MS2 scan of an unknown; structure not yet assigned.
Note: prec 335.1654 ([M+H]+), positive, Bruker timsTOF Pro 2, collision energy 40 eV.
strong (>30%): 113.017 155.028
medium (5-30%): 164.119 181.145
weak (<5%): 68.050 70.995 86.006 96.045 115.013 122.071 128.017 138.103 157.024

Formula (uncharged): C15H22N6OS
Report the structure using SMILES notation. CC(=O)Nc1nc(CNC2CCc3nc(C(C)C)nn3C2)cs1
